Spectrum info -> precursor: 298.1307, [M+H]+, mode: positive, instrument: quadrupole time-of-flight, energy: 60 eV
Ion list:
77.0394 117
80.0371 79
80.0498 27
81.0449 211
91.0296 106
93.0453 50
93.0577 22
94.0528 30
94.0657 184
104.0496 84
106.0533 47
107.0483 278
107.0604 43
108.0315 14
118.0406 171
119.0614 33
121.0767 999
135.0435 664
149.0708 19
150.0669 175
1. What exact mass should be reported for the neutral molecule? 297.1226
2. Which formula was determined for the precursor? C15H16N5O2+
3. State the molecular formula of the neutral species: C15H15N5O2
4. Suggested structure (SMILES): c1(-c2ccc(OC)nc2)noc(C2CCn3cncc3C2)n1
